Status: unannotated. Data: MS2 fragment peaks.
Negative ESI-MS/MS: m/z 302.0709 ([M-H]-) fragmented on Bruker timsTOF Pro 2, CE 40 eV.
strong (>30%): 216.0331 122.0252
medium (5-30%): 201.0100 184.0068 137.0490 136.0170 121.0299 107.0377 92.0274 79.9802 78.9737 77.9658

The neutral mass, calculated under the [M-H]- assumption, is 302.0709 + 1.0073 = 303.0782 Da.
For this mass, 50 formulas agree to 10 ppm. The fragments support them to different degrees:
C12H17NO6S +1.7 ppm, 100%
C15H14ClN3O2 +2.4 ppm, 96%
C14H14N3O3P +3.0 ppm, 98%
C8H11ClFN9O +7.5 ppm, 100%
Tied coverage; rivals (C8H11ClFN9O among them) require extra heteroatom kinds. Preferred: C12H17NO6S, +1.7 ppm, RDBE 5.
My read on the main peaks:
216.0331 C8H10NO4S-, loss of C4H6O2
201.0100 C7H7NO4S-, loss of C5H9O2
184.0068 C7H6NO3S-, loss of C5H10O3
121.0299 C7H5O2-, loss of C5H11NO4S
79.9802 H2NO2S-, loss of C12H14O4
These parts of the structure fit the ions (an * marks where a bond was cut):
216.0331 *NS(=O)(=O)c1ccc(OC)cc1OC
79.9802 *NS(*)(=O)=O
Annotation: COc1ccc(S(=O)(=O)NCC(C)C(=O)O)c(OC)c1, C12H17NO6S
